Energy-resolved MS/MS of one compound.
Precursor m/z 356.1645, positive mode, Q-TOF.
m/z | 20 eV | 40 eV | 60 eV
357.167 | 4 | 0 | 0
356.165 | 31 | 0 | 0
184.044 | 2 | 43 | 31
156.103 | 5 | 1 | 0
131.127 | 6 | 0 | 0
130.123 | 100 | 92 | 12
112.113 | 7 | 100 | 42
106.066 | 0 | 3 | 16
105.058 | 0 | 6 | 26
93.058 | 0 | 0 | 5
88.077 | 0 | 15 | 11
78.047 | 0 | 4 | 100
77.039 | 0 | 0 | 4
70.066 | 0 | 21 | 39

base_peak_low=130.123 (C7H16NO+); base_peak_high=78.047 (C6H6+)
adduct: [M+H]+
fragments: 184.044 C8H10NO2S+, 130.123 C7H16NO+, 112.113 C7H14N+, 106.066 C7H8N+, 105.058 C7H7N+, 88.077 C4H10NO+, 78.047 C6H6+, 70.066 C4H8N+
formula: C16H25N3O4S
smiles: CCC1CN(C(=O)NCc2cccc(NS(C)(=O)=O)c2)CC(C)O1
